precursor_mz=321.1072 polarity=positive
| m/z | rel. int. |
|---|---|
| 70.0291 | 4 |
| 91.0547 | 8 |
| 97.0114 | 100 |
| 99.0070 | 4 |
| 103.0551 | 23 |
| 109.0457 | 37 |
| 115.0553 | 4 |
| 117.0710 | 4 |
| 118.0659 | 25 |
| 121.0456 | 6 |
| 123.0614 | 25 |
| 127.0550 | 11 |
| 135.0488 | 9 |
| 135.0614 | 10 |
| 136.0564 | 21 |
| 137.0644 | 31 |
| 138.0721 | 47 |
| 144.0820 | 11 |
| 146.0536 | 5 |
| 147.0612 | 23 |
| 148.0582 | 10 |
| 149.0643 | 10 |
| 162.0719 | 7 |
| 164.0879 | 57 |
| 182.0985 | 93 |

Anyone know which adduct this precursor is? [M+H]+. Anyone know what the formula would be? C16H17FN2O2S. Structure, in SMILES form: O=C(NCc1ccsc1)N1CCOC(c2ccccc2F)C1. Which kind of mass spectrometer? Bruker timsTOF Pro 2. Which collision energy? 40 eV. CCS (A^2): 173.0.
